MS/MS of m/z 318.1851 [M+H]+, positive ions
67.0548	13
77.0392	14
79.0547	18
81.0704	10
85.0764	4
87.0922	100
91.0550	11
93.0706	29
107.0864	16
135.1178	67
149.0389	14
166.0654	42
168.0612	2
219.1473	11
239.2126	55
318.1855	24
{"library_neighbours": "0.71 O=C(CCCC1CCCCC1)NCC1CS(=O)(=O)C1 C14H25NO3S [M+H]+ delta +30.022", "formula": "C14H27N3O3S", "smiles": "NS(=O)(=O)N1CCN(C(=O)CCCC2CCCCC2)CC1", "instrument": "Bruker timsTOF Pro 2", "collision_energy": "stepped 20/40/60 eV", "ccs": "181.2"}
